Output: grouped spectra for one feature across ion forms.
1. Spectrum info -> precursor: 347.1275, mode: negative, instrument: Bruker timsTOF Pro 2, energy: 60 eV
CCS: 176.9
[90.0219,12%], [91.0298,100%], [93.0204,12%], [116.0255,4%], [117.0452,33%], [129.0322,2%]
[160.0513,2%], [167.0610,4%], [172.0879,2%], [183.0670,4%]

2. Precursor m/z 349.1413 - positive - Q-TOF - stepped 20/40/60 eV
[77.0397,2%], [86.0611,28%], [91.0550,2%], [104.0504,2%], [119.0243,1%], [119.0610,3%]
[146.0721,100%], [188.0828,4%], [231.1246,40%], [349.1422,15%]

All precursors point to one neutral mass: 348.1348 from 347.1275 as [M-H]-, 348.1340 from 349.1413 as [M+H]+.
Q: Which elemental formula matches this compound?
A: C18H16N6O2
Q: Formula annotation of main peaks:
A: from the [M-H]- precursor, 183.0670 C10H7N4-; 117.0452 C7H5N2-; 116.0255 C6H2N3-; 91.0298 C5H3N2-; 90.0219 C5H2N2-
Q: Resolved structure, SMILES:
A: N#Cc1c[nH]c(C(=O)N2CCOCC2c2ncnn2-c2ccccc2)c1
